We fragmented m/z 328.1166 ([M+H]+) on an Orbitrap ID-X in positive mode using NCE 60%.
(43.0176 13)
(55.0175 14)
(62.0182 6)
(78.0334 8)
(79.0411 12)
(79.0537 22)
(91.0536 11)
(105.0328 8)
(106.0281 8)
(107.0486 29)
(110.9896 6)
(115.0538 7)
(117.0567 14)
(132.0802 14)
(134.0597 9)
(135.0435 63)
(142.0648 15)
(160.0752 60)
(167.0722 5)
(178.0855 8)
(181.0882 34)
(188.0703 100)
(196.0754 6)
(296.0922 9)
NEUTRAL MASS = 327.1107
CANDIDATE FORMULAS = C10H21N3O7S (-2.1 ppm), C22H17NS (+3.5 ppm), C18H17NO5 (-4.1 ppm), C9H19FN5O5P (-4.5 ppm), C10H18FN3O8 (+4.7 ppm); 29 CHNOPSFCl formulas within 5 ppm
FORMULA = C18H17NO5
SMILES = COC(=O)c1ccc(C)c(NC(=O)C2COc3ccccc3O2)c1
